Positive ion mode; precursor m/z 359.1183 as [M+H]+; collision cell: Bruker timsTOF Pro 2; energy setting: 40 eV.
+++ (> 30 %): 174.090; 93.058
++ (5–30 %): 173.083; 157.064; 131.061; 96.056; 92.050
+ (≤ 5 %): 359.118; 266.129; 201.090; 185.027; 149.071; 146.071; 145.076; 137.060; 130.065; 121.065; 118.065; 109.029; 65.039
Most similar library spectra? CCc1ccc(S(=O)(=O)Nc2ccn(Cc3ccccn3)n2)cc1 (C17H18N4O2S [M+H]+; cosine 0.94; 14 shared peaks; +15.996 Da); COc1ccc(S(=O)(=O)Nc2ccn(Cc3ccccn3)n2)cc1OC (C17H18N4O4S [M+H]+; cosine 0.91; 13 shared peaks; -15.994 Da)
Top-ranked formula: C17H18N4O3S
Which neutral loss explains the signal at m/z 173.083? C8H10O3S
Resolved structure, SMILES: CCOc1ccc(S(=O)(=O)Nc2ccn(Cc3ccccn3)n2)cc1
